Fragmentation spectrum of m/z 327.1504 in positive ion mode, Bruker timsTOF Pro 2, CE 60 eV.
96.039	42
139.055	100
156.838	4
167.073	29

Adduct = [M+H]+
Neutral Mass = 326.1431
Formula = C19H19FN2O2
Precursor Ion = C19H20FN2O2+
Fragments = 167.073 C12H9N+; 139.055 C11H7+; 96.039 C6H5F+
Smiles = c1cccc2c1NC(=O)C21CCN(Cc2ccc(OC)c(F)c2)C1
